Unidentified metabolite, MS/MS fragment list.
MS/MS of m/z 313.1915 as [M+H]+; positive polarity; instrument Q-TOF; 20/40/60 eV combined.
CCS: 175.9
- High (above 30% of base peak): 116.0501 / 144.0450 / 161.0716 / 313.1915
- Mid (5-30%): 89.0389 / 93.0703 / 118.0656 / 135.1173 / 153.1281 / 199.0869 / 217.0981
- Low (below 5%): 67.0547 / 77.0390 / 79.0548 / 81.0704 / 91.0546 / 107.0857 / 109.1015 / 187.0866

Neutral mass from [M+H]+: 313.1915 - 1.0073 = 312.1842 Da.
Formula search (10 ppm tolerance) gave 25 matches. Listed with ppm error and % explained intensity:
C10H26FN6O2P +1.1 ppm, 61%
C19H24N2O2 +1.4 ppm, 100%
C14H25ClN6 +4.2 ppm, 73%
Fragment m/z 153.1281 (C10H17O+) is derivable from C19H24N2O2 only; C14H25ClN6 lacks the atoms for it.
Best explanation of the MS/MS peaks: C19H24N2O2 (+1.4 ppm, RDBE 9).
Annotated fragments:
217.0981 C12H13N2O2+, loss of C7H12
199.0869 C12H11N2O+, loss of C7H14O
161.0716 C9H9N2O+, loss of C10H16O
153.1281 C10H17O+, loss of C9H8N2O
144.0450 C9H6NO+, loss of C10H19NO
135.1173 C10H15+, loss of C9H10N2O2
118.0656 C8H8N+, loss of C11H17NO2
116.0501 C8H6N+, loss of C11H19NO2
93.0703 C7H9+, loss of C12H16N2O2
Structural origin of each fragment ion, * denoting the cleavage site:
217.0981 *OCCC(*)NC(=O)c1cccc2[nH]ccc12
161.0716 *NC(=O)c1cccc2[nH]ccc12
153.1281 *C1CCOC2(CCCCC2)C1
144.0450 *C(=O)c1cccc2[nH]ccc12
The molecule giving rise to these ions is O=C(NC1CCOC2(CCCCC2)C1)c1cccc2[nH]ccc12 (C19H24N2O2).
